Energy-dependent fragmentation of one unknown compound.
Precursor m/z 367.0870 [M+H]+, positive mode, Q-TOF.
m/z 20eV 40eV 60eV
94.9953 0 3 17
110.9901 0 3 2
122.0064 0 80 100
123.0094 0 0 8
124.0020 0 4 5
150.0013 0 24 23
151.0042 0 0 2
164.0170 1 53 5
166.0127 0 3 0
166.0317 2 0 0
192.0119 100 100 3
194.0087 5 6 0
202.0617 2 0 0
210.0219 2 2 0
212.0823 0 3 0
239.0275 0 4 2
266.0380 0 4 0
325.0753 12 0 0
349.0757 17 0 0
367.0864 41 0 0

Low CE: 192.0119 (C9H6NO2S+) most intense. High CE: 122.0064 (C6H4NS+) most intense.
What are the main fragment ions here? 349.0757 C18H13N4O2S+; 325.0753 C16H13N4O2S+; 192.0119 C9H6NO2S+; 164.0170 C8H6NOS+; 150.0013 C7H4NOS+; 122.0064 C6H4NS+. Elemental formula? C18H14N4O3S. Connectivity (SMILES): Cc1nnc(-c2ccccc2NC(=O)c2nc(-c3cccs3)oc2C)o1.
